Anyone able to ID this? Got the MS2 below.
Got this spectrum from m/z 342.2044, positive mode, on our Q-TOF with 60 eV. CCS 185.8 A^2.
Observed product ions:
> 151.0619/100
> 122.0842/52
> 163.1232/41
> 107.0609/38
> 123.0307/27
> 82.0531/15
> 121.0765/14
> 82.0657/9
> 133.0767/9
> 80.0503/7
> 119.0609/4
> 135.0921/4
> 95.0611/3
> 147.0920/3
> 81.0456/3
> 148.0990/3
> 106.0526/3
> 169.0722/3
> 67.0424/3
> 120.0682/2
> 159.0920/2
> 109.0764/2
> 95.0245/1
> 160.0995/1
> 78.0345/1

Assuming [M+H]+, subtracting the adduct gives 342.2044 - 1.0073 = 341.1971 Da for the neutral.
formula_candidates=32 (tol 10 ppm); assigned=C17H23N7O; error=+2.1 ppm; rdbe=10
Fragments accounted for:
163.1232 C10H15N2+, loss of C7H9N5O
151.0619 C6H7N4O+, loss of C11H17N3
123.0307 C4H3N4O+, loss of C13H21N3
122.0842 C7H10N2+, loss of C10H14N5O
121.0765 C7H9N2+, loss of C10H15N5O
107.0609 C6H7N2+, loss of C11H17N5O
82.0531 C4H6N2+, loss of C13H18N5O
Fragment-to-structure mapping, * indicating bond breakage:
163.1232 *C(c1nccn1C1CC1)C(*)(C)C
151.0619 *C(=O)c1nc2n(n1)CCCN2
122.0842 *C(*)c1nccn1C1CC1
121.0765 *C(*)c1nccn1C1CC1
The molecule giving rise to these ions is CC1(C)CN(C(=O)c2nc3n(n2)CCCN3)C1c1nccn1C1CC1 (C17H23N7O).
